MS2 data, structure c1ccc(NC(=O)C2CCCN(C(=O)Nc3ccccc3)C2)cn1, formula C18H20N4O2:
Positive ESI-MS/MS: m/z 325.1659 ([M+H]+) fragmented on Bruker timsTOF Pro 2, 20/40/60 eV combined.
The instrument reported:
78.0347	67
84.0816	442
94.0658	80
95.0612	125
107.0608	38
112.0762	301
121.0402	173
204.1140	218
206.1299	52
231.1134	163
232.1087	999
325.1670	296
CCS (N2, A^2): 179.3
